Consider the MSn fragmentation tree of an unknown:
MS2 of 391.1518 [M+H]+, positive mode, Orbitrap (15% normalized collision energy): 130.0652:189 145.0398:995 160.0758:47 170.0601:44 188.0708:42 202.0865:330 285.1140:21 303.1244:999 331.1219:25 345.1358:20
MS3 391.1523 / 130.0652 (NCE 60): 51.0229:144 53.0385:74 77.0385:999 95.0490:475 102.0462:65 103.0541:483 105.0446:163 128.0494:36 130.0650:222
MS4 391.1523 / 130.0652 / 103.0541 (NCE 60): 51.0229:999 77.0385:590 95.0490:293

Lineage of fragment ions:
C20H19N6O3+, minus C11H11N5O3 gives C9H8N+, minus CHN gives C8H7+
1. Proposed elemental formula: C20H18N6O3
2. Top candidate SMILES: COC(=O)C(Cc1c[nH]c2ccccc12)NC(=O)c1cccc(-n2cnnn2)c1
